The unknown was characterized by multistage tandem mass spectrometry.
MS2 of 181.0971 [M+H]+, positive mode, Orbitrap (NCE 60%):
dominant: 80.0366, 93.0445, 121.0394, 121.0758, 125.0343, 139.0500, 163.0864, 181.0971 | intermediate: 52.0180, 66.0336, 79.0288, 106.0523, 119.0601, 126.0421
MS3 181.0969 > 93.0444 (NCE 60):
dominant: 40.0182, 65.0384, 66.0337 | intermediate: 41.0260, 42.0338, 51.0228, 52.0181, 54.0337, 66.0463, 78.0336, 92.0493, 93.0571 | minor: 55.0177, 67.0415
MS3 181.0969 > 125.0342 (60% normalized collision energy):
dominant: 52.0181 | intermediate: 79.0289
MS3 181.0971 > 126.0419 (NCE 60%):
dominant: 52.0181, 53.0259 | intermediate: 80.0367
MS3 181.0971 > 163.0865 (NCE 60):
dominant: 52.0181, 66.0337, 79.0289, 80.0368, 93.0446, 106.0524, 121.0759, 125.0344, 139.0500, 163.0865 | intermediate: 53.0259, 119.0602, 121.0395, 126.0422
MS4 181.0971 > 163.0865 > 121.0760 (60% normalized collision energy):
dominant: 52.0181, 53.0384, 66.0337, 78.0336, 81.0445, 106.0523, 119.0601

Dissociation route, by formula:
C9H13N2O2+ -(C4H8O2)-> C5H5N2+
C9H13N2O2+ -(C4H8)-> C5H5N2O2+
C9H13N2O2+ -(C4H7)-> C5H6N2O2+
C9H13N2O2+ -(H2O)-> C9H11N2O+ -(C2H2O)-> C7H9N2+
Q: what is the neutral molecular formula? C9H12N2O2. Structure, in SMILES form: CC1CCCc2nc(C(=O)O)cn21.
